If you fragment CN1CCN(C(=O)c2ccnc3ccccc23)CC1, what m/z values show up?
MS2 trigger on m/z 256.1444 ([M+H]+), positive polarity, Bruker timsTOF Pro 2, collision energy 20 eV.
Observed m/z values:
Mass, Abundance, assignment
99.093, 27, C5H11N2+
128.050, 161, C9H6N+
130.066, 71, C9H8N+
156.045, 999, C10H6NO+
199.088, 22, C12H11N2O+
213.103, 357, C13H13N2O+
225.103, 34, C14H13N2O+
256.145, 844, C15H18N3O+
CCS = 165.8
